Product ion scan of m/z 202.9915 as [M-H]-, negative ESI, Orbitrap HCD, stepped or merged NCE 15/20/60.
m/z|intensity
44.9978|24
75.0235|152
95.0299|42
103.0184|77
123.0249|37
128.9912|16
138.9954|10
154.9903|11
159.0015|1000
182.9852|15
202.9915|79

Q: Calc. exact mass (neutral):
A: 203.9989
Q: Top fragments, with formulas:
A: 159.0015 C7H5ClFO-, 103.0184 C7H3O-, 75.0235 C6H3-
Q: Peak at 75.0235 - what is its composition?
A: C6H3-
Q: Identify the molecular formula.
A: C8H6ClFO3
Q: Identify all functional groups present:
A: carboxylic acid; alcohol; benzene ring; aryl fluoride; aryl chloride
Q: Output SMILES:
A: OC(=O)C(O)c1ccc(Cl)cc1F
